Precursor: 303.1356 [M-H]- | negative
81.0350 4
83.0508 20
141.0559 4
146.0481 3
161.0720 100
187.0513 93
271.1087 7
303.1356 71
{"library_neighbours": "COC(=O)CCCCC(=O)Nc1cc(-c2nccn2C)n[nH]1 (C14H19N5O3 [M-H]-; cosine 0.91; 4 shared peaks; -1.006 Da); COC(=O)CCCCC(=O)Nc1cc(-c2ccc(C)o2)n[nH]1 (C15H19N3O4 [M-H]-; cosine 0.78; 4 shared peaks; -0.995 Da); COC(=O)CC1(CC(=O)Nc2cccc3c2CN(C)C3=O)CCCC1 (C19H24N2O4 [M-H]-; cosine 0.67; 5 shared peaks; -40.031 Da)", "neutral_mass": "304.1423", "formula": "C16H20N2O4", "groups": "ester, amide, lactam, methoxy, benzene ring", "name": "methyl 5-[(2-methyl-1-oxo-2,3-dihydro-1H-isoindol-4-yl)carbamoyl]pentanoate", "smiles": "COC(=O)CCCCC(=O)Nc1cccc2c1CN(C)C2=O", "instrument": "Bruker timsTOF Pro 2", "collision_energy": "20 eV", "ccs": "177.8"}
